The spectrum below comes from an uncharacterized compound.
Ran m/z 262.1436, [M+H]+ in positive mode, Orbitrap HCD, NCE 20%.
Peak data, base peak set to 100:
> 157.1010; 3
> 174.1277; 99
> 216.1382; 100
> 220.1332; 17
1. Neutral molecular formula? C15H19NO3
2. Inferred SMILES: CC(=O)NC1(C(=O)O)CCC(c2ccccc2)CC1
3. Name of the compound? 1-acetamido-4-phenylcyclohexane-1-carboxylic acid
